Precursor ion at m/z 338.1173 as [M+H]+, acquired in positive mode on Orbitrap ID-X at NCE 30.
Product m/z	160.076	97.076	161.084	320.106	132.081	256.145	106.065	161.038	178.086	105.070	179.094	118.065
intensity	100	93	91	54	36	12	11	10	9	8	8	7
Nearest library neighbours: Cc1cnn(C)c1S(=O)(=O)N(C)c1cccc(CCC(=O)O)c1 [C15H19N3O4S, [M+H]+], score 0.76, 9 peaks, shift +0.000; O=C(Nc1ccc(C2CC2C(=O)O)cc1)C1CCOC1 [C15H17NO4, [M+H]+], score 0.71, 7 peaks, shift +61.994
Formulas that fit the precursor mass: C14H17FN5O2P (-1.1 ppm), C15H19N3O4S (+1.2 ppm), C14H21ClFNO5 (+2.4 ppm), C11H18F2N5O3P (-4.5 ppm); 37 CHNOPSFCl formulas within 5 ppm
Identify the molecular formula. C15H19N3O4S
What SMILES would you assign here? Cc1cnn(C)c1S(=O)(=O)Nc1ccc(CCCC(=O)O)cc1
